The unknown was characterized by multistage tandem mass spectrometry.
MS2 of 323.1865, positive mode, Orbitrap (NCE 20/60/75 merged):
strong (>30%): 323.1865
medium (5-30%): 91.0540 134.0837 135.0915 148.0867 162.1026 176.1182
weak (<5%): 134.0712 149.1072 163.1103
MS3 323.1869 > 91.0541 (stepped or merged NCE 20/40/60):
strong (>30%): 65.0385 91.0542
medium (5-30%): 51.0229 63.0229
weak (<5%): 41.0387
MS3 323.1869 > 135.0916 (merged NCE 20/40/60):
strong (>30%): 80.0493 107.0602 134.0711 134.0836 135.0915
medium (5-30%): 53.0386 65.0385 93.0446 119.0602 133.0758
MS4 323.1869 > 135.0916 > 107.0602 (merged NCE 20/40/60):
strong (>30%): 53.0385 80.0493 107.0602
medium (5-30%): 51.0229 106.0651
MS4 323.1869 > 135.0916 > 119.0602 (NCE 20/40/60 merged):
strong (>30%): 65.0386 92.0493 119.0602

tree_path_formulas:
C19H23N4O+ -(C12H16N4O)-> C7H7+
C19H23N4O+ -(C11H12N2O)-> C8H11N2+ -(C2H4)-> C6H7N2+
C19H23N4O+ -(C11H12N2O)-> C8H11N2+ -(CH4)-> C7H7N2+
Adduct: [M+H]+
Formula: C19H22N4O
Smiles: c1(CN2CCN(c3ncnc4c3CCCC4)CC2=O)ccccc1
